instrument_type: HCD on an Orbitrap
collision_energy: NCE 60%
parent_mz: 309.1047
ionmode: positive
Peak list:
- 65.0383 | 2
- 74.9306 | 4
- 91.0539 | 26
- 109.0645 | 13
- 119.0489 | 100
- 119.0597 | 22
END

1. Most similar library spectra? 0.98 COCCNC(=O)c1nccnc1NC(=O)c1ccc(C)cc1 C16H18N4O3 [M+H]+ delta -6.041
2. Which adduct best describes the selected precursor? [M+H]+
3. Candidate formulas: C10H12N8O4 (-2.4 ppm), C7H18F2N4O5S (+2.7 ppm), C18H16N2OS (-3.0 ppm), C10H15ClF2N6O (+3.3 ppm), C18H13FN2O2 (+4.3 ppm); 30 CHNOPSFCl formulas within 5 ppm
4. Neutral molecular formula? C18H16N2OS
5. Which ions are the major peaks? 119.0489 C8H7O+; 91.0539 C7H7+
6. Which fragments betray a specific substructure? 91.0539 = benzyl/tropylium
7. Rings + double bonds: 12
8. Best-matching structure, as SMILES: s1c(Cc2ccccc2)cnc1NC(=O)c1ccc(C)cc1
9. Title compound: N-(5-benzyl-1,3-thiazol-2-yl)-4-methylbenzamide
